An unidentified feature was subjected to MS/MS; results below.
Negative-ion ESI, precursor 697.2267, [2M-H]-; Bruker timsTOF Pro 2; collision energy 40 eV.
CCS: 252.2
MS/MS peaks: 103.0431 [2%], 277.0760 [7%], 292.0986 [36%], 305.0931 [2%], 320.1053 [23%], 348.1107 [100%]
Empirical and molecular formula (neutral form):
C18H15N5O3
Structure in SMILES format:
c1(C)oc2ccc(OC)cc2c1C(=O)Nc1cccc(-c2nnn[nH]2)c1
